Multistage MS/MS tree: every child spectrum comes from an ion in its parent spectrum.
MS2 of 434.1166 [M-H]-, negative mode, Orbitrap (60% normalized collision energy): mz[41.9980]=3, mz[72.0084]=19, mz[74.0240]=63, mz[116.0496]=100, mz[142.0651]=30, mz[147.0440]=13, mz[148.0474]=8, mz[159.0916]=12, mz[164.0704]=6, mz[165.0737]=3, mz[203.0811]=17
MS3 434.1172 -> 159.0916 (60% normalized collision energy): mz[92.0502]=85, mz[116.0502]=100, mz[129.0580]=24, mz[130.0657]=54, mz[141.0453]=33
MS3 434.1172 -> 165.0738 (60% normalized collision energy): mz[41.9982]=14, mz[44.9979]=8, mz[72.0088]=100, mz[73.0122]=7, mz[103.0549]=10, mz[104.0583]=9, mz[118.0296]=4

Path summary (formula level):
C23H20N3O4S- -(C13H9NO4S)-> C10H11N2-
Q: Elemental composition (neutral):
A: C23H21N3O4S
Q: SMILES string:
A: COc1ccc(-c2nc(CC(=O)NC(Cc3c[nH]c4ccccc34)C(=O)O)cs2)cc1
